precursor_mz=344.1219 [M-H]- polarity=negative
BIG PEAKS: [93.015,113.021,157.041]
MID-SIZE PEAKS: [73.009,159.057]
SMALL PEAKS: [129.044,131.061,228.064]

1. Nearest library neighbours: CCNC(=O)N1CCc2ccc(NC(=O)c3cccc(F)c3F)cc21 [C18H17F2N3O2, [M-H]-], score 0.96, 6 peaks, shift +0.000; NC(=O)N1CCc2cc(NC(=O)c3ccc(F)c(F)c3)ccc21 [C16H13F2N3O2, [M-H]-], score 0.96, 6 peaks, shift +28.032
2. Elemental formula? C18H17F2N3O2
3. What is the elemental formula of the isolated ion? C18H16F2N3O2-
4. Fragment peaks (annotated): 159.057 C9H7N2O-, 157.041 C9H5N2O-, 113.021 C6H3F2-
5. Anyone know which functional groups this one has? amide; urea; benzene ring; aryl fluoride
6. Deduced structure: CCNC(=O)N1CCc2ccc(NC(=O)c3cc(F)cc(F)c3)cc21
7. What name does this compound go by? 6-(3,5-difluorobenzamido)-N-ethyl-2,3-dihydro-1H-indole-1-carboxamide
8. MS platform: Bruker timsTOF Pro 2
9. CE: 60 eV
10. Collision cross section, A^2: 182.6
